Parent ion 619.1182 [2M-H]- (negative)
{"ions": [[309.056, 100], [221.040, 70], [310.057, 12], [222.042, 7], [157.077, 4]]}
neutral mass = 310.0623
formula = C13H14N2O5S
smiles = Cc1ccc(S(=O)(=O)NCC(O)C(=O)O)c2cccnc12
instrument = Bruker timsTOF Pro 2
collision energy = stepped 20/40/60 eV
ccs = 236.0
